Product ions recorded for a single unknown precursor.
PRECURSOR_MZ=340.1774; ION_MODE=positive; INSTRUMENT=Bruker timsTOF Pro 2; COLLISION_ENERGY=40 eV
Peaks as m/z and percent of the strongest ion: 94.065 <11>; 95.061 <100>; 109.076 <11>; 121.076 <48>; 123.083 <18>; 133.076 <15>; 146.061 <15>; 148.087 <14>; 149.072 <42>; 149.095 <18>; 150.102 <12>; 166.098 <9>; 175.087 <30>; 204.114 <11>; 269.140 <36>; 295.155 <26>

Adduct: [M+H]+
Formula: C18H21N5O2
Name: (3R,4S)-1-[2-(4-cyanophenoxy)ethyl]-4-(1-methyl-1H-pyrazol-4-yl)pyrrolidine-3-carboxamide
Smiles: Cn1cc(C2CN(CCOc3ccc(C#N)cc3)CC2C(N)=O)cn1
